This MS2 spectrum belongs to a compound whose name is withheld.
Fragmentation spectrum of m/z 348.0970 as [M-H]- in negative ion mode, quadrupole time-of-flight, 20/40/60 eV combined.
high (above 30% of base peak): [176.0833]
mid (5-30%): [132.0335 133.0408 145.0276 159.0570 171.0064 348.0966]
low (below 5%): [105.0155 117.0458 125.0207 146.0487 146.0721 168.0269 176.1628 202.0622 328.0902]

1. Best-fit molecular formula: C17H14F3N3O2
2. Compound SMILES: c12ccccc1[nH]c(=O)n2CCNC(=O)Cc1cc(F)c(F)cc1F
